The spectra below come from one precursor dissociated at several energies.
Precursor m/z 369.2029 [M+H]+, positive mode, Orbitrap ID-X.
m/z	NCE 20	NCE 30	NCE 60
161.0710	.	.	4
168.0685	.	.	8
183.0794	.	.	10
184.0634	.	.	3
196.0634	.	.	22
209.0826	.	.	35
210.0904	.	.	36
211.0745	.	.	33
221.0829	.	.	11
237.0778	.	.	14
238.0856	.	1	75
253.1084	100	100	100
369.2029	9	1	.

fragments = 253.1084 C14H13N4O+, 237.0778 C13H9N4O+, 221.0829 C13H9N4+, 209.0826 C12H9N4+
formula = C19H24N6O2
smiles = COc1cccc(Nc2ncnn3ccc(CN4CCC(N)C(O)C4)c23)c1
